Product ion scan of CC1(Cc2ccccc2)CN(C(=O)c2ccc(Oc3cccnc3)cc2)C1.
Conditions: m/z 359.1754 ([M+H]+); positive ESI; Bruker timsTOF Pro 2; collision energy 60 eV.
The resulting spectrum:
# strong, over 30%
91.055 [C7H7+], 115.055 [C9H7+], 117.070 [C9H9+], 141.058 [C10H7N+], 142.065 [C10H8N+], 171.068 [C11H9NO+], 198.056 [C12H8NO2+]
# medium, 5 to 30%
78.034 [C5H4N+], 79.042 [C5H5N+], 105.070 [C8H9+], 121.029 [C7H5O2+], 128.062 [C10H8+], 129.070 [C10H9+], 130.078 [C10H10+], 169.053 [C11H7NO+], 170.061 [C11H8NO+]
CCS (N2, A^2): 190.2
